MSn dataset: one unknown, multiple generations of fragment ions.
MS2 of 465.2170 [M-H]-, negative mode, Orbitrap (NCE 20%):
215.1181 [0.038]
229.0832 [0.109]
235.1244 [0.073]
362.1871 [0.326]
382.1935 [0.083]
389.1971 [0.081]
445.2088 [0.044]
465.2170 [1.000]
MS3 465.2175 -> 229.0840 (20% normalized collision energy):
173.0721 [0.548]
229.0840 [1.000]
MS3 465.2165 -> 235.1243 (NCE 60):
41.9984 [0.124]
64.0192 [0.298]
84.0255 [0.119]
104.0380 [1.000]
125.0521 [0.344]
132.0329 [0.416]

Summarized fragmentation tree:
C23H26FN8O2- -(C13H17FN2O)-> C10H9N6O-
C23H26FN8O2- -(C7H11FN6O2)-> C16H15N2-
formula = C23H27FN8O2
smiles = O=C(Nc1ccc(F)c(NC(=O)C2CCCCC2)c1)C1CCN(c2ccc3nnnn3n2)CC1
